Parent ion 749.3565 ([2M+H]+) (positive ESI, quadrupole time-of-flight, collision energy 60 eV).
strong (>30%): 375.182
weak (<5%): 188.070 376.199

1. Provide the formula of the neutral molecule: C22H22N4O2
2. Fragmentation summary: 375.182 C22H23N4O2+
3. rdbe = 14
4. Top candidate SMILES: c12ccc(NC(=O)c3ccc4c(c3)CCN4C(C)=O)cc1ccc(N(C)C)n2
